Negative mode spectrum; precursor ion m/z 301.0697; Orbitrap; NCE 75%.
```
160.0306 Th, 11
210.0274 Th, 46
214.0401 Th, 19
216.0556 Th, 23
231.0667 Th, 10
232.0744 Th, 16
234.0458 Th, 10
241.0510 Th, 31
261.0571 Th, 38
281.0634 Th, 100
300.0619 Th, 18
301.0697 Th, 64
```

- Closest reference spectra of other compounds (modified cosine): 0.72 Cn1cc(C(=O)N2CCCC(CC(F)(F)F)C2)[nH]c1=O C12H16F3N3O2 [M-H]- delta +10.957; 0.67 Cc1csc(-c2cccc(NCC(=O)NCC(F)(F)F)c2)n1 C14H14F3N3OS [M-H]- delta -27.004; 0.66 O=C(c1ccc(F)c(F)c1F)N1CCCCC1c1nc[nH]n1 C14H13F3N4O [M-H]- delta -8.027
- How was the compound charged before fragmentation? [M-H]-
- Give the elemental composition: C15H9F3N4
- Which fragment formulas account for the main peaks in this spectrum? 281.0634 C15H7F2N4-, 261.0571 C15H6FN4-, 241.0510 C15H5N4-, 232.0744 C14H8N4-, 231.0667 C14H7N4-, 216.0556 C14H6N3-, 214.0401 C14H4N3-
- Parent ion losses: FH (hydrogen fluoride) to 281.0634
- Substructures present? benzene ring; imidazole; trifluoromethyl
- Write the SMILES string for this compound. FC(F)(F)c1nc2ccc(-c3nc4ccccc4[nH]3)cc2[nH]1
- Library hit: 2-(trifluoromethyl)-5,2'-bis(1H-benzimidazole)
